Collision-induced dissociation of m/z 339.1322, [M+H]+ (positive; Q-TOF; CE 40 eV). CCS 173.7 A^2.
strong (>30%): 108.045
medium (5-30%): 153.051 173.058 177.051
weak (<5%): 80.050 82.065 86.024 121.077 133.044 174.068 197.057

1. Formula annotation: C17H17F3N2O2
2. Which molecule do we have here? 1-(2-methyl-1H-pyrrole-3-carbonyl)-5-[3-(trifluoromethyl)phenyl]pyrrolidin-3-ol
3. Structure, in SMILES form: Cc1[nH]ccc1C(=O)N1CC(O)CC1c1cccc(C(F)(F)F)c1
